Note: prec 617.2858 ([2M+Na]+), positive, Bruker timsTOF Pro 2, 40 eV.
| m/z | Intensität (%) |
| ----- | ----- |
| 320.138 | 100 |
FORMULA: C17H19N3O2
FRAGMENTS: 320.138 C17H19N3NaO2+
RDBE: 10
